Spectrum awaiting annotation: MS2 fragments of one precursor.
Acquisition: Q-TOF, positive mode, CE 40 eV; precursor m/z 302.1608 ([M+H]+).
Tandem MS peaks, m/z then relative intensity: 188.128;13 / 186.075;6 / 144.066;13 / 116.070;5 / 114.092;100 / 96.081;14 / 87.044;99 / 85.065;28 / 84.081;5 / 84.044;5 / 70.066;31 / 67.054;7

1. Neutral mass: 301.1525
2. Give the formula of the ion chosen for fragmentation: C14H24NO6+
3. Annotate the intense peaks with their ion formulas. 114.092 C6H12NO+, 96.081 C6H10N+, 87.044 C4H7O2+, 85.065 C5H9O+, 70.066 C4H8N+
4. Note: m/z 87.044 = C4H7O2+
5. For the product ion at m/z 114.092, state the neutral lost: C8H12O5
6. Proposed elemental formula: C14H23NO6
7. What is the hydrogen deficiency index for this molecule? 4
8. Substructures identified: ester, amide, methoxy
9. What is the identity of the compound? methyl 3-[1-(1,4-dioxan-2-yl)-N-[(oxolan-2-yl)methyl]formamido]propanoate
10. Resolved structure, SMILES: COC(=O)CCN(CC1CCCO1)C(=O)C1COCCO1
